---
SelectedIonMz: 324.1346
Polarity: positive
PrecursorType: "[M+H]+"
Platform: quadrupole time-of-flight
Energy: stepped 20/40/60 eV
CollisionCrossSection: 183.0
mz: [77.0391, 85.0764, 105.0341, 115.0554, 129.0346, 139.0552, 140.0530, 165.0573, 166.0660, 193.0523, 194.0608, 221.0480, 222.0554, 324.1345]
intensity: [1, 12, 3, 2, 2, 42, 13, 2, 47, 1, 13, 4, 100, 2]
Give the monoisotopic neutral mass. 323.1270
Ion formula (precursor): C18H18N3O3+
Note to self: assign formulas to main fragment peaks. 222.0554 C14H8NO2+; 221.0480 C14H7NO2+; 194.0608 C13H8NO+; 166.0660 C12H8N+; 85.0764 C4H9N2+
Fragment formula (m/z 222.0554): C14H8NO2+
Identify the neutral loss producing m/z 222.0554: C4H10N2O
Diagnostic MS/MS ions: 105.0341 = benzoyl
Neutral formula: C18H17N3O3
Determine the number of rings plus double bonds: 12
Functional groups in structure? amide, benzene ring
SMILES: NC(=O)CCCNC(=O)c1ccc2noc(-c3ccccc3)c2c1
